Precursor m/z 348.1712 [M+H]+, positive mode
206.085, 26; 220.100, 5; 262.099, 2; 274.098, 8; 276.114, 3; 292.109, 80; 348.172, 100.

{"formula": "C21H21N3O2", "rdbe": "13", "groups": "amide, benzene ring, pyridine, morpholine", "smiles": "CC1(C)COCCN1C(=O)c1cc(-c2ccncc2)nc2ccccc12", "instrument": "Bruker timsTOF Pro 2", "collision_energy": "40 eV", "ccs": "193.4"}
